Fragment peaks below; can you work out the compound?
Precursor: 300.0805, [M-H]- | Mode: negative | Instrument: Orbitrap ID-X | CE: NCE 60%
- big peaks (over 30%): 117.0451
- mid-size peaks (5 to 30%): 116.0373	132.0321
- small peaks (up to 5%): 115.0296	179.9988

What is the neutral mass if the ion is [M-H]-? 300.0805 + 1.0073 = 301.0878 Da.
Elemental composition C15H15N3O2S (-2.4 ppm, RDBE 10), picked from 22 formulas within 5 ppm.
Fragment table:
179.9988 C7H4N2O2S-, loss of C8H10N
117.0451 C7H5N2-, loss of C8H9NO2S
116.0373 C7H4N2-, loss of C8H10NO2S
Fragmentation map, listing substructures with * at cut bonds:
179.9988 *S(=O)(=O)c1c[nH]c2ncccc12
117.0451 *c1c[nH]c2ncccc12
116.0373 *c1c[nH]c2ncccc12
ID: Cc1ccc(C)c(NS(=O)(=O)c2c[nH]c3ncccc23)c1  FORMULA: C15H15N3O2S
